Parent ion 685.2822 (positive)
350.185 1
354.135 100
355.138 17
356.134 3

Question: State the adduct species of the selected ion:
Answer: [2M+Na]+
Question: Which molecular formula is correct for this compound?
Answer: C15H25NO5S
Question: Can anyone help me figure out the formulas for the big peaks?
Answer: 354.135 C15H25NNaO5S+
Question: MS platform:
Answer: Bruker timsTOF Pro 2
Question: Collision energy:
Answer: 40 eV
Question: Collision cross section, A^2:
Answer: 263.9
